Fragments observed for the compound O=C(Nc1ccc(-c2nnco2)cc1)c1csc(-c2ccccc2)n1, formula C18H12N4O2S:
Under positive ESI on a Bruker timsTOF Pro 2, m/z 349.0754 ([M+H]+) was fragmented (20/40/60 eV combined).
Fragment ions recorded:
+++ (30-100%): 121.029, 160.023 [C9H6NS+], 188.017 [C10H6NOS+], 307.054, 349.076 [C18H13N4O2S+]
++ (5-30%): 116.051, 120.045 [C7H6NO+], 146.025, 190.013
+ (0-5%): 93.034, 133.012, 162.038 [C9H8NS+], 163.049, 187.034 [C10H7N2S+], 309.052, 321.080 [C17H13N4OS+]
Ion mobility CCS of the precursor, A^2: 189.2
